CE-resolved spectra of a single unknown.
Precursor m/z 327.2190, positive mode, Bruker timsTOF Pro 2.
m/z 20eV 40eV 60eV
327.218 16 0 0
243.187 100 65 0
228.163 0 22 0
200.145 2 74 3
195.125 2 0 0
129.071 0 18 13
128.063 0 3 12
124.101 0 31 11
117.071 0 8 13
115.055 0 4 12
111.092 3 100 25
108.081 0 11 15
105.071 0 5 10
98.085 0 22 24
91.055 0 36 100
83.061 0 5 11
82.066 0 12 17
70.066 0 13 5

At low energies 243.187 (C16H23N2+) dominates the spectrum; 91.055 (C7H7+) does so at high energies.
1. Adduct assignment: [M+H]+
2. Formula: C19H26N4O
3. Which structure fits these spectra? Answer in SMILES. Cc1noc(C2CN(CCC3CC3c3ccccc3)CCN2C)n1
